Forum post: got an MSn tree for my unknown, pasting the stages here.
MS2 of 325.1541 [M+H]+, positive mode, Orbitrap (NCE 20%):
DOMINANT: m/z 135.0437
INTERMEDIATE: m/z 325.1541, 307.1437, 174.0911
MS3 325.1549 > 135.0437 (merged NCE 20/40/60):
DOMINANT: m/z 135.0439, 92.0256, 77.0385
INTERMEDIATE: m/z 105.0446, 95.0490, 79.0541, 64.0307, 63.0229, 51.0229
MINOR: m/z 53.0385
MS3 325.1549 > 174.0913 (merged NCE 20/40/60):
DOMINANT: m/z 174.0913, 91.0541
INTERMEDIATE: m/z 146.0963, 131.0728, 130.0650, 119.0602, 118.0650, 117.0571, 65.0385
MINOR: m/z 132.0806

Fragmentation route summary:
C19H21N2O3+ -(C11H14N2O)-> C8H7O2+
C19H21N2O3+ -(C8H9NO2)-> C11H12NO+
FORMULA	C19H20N2O3
SMILES	c1(C(=O)NC2CCN(c3ccc(C)cc3)C2=O)ccccc1OC
